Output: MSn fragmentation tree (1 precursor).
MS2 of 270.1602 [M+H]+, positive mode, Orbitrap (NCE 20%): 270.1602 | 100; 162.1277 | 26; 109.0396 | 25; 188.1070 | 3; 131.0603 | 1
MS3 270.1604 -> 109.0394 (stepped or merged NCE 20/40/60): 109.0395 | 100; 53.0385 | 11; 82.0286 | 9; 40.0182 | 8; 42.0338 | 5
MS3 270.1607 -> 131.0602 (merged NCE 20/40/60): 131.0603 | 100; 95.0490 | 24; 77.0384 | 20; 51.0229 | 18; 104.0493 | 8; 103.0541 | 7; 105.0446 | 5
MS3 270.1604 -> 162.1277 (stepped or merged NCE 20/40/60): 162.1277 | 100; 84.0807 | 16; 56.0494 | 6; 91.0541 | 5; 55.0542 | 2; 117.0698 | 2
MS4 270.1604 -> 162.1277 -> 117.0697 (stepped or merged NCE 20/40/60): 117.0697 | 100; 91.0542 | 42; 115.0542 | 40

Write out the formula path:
C16H20N3O+ -(C11H15N)-> C5H5N2O+
C16H20N3O+ -(C5H4N2O)-> C11H16N+ -(C2H7N)-> C9H9+
{"formula": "C16H19N3O", "smiles": "Cc1[nH]ncc1C(=O)N1CCC(c2ccccc2)CC1"}
